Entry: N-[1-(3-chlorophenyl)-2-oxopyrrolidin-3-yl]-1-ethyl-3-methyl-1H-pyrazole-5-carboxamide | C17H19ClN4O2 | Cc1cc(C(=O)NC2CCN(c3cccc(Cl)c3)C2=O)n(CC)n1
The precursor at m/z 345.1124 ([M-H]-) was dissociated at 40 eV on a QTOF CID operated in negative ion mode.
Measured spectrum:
81.046 100 C4H5N2-
106.042 3
126.010 9 C6H5ClN-
134.073 6 C7H8N3-
162.105 3
178.097 21 C9H12N3O-
179.039 30 C9H8ClN2-
235.026 8
CCS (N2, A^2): 188.3
